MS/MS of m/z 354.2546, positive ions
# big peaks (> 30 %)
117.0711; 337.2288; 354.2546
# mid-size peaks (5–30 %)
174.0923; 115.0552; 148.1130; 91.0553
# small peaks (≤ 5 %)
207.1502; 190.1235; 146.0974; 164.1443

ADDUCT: [M+H]+
FORMULA: C22H31N3O
FRAGMENTS: 337.2288 C22H29N2O+; 174.0923 C11H12NO+; 148.1130 C10H14N+; 117.0711 C9H9+; 115.0552 C9H7+
SMILES: CN(C(=O)NCC1(N)C2CC3CC(C2)CC1C3)C1Cc2ccccc2C1
NAME: 1-[(2-aminoadamantan-2-yl)methyl]-3-(2,3-dihydro-1H-inden-2-yl)-3-methylurea
INSTRUMENT: Bruker timsTOF Pro 2
COLLISION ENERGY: 20/40/60 eV combined
CCS: 185.4
